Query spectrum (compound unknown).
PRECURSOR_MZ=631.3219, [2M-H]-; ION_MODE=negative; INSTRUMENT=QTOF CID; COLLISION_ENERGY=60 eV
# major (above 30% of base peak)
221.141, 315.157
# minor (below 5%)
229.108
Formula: C15H20N6O2
Smiles: COCc1n[nH]c(C2CN(C(=O)c3cn[nH]c3)CC2C2CC2)n1
